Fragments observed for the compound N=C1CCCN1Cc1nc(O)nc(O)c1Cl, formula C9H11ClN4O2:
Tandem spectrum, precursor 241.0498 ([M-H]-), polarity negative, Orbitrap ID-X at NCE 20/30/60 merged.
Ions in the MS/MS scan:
241.0491:100 198.0431:28 144.9802:39 65.9984:21 41.9982:25
